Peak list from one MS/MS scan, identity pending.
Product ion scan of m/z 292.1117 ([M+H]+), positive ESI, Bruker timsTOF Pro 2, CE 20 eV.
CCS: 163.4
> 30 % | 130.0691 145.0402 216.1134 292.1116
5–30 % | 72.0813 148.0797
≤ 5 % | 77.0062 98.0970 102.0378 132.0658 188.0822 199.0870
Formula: C14H17N3O2S
Smiles: O=S1CCN(C(=O)c2n[nH]c3ccccc23)CC1(C)C
